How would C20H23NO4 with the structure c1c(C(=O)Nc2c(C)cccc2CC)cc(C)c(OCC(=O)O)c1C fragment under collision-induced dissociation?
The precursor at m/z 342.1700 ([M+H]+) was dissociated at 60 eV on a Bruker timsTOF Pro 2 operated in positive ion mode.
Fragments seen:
mz,intensity
77.0398,20
79.0549,6
91.0551,46
93.0707,14
103.0550,8
105.0704,9
108.0582,3
109.0655,6
115.0548,4
117.0708,5
119.0501,10
119.0740,6
120.0577,40
121.0653,39
137.0604,15
144.0812,5
148.0528,10
149.0604,100
207.0667,10
